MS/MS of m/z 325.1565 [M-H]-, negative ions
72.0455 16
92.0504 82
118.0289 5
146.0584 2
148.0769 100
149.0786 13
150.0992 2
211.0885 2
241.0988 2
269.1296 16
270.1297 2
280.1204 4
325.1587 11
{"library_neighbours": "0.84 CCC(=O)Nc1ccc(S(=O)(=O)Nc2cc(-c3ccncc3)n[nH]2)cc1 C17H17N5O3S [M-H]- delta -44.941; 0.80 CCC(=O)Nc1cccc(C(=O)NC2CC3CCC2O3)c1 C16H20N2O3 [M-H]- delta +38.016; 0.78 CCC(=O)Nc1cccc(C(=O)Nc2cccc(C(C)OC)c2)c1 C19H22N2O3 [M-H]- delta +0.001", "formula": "C19H22N2O3", "smiles": "CCOCc1cccc(NC(=O)c2cccc(NC(=O)CC)c2)c1", "instrument": "Bruker timsTOF Pro 2", "collision_energy": "40 eV", "ccs": "191.5"}
